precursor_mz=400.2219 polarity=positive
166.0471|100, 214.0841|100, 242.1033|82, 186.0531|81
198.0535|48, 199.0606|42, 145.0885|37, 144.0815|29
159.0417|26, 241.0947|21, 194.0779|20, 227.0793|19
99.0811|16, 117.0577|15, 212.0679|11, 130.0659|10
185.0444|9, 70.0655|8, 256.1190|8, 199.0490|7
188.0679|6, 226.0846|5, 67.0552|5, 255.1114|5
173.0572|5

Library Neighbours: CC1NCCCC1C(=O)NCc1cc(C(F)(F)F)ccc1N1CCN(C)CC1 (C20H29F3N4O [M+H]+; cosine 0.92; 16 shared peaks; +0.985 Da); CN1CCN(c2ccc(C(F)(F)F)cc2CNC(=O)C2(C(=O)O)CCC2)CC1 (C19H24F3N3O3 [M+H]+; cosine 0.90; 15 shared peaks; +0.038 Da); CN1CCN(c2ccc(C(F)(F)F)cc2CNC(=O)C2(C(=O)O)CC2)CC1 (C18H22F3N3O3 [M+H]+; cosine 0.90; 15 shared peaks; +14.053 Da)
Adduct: [M+H]+
Candidate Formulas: C22H29N3O4 (-3.0 ppm), C20H28F3N3O2 (+3.2 ppm), C18H33N5OS2 (+4.9 ppm), C13H34N7O3PS (-8.8 ppm), C14H34ClN7O2S (-9.3 ppm); 67 CHNOPSFCl formulas within 10 ppm
Formula: C20H28F3N3O2
Fragments: 242.1033 C12H13F3N2+; 214.0841 C11H11F3N+; 186.0531 C9H7F3N+
Smiles: COCC1(C(=O)NCc2cc(C(F)(F)F)ccc2N2CCN(C)CC2)CCC1
Instrument: Bruker timsTOF Pro 2
Collision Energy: 60 eV
Ccs: 189.4
